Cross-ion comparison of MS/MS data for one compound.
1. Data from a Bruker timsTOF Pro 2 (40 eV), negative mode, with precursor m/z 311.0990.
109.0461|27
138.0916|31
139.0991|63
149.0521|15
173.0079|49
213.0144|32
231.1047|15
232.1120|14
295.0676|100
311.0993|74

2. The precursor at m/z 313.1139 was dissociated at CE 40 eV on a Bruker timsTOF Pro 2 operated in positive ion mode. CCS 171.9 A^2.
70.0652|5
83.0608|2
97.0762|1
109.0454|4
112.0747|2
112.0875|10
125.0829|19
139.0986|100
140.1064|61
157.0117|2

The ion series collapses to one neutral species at 312.1063 from 311.0990 as [M-H]-, 312.1066 from 313.1139 as [M+H]+.
Chemical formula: C13H17FN4O2S
Fragmentation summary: from the [M-H]- precursor, 295.0676 C12H12FN4O2S-; 173.0079 C7H6FO2S-; 139.0991 C6H11N4-; 109.0461 C7H6F-
Identify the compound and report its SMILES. Cc1cc(S(=O)(=O)Nc2nc(C(C)C)nn2C)ccc1F
Best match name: 4-fluoro-3-methyl-N-[1-methyl-3-(propan-2-yl)-1H-1,2,4-triazol-5-yl]benzene-1-sulfonamide
